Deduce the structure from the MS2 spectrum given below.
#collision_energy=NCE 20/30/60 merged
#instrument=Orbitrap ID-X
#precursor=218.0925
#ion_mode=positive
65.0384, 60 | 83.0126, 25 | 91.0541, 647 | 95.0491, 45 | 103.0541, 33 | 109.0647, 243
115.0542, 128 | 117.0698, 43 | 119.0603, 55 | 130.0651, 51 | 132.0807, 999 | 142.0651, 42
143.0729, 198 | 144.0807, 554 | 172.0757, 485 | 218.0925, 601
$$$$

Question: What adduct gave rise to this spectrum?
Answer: [M+H]+
Question: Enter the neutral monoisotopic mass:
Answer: 217.0851
Question: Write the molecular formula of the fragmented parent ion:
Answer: C11H12N3O2+
Question: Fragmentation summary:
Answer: 91.0541 C7H7+
Question: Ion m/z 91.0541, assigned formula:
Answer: C7H7+
Question: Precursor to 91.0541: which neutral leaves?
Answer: C4H5N3O2
Question: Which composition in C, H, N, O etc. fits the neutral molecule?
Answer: C11H11N3O2
Question: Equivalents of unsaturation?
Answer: 8
Question: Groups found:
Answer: carboxylic acid; benzene ring
Question: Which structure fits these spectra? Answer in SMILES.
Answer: Cc1cccc(-n2nnc(C(=O)O)c2C)c1
